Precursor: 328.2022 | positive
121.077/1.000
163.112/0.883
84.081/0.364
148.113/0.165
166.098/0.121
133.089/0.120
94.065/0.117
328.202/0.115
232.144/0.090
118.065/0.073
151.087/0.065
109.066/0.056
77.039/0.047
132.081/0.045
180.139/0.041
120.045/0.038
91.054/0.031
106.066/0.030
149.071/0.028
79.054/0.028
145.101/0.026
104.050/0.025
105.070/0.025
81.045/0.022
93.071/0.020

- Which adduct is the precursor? [M+H]+
- exact_mass_neutral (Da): 327.1947
- Formulas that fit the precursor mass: C19H25N3O2 (+0.8 ppm), C14H25F4N3O (+4.7 ppm), C9H26FN9OS (-4.8 ppm); 27 CHNOPSFCl formulas within 10 ppm
- Predicted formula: C19H25N3O2
- Are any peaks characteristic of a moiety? 84.081 = tetrahydropyridinium (piperidine type)
- Top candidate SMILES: C1(C(=O)N2CCCCC2c2ccc(CC)o2)CCCc2[nH]ncc21
- Instrument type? Bruker timsTOF Pro 2
- Which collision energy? stepped 20/40/60 eV
- CCS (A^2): 178.8
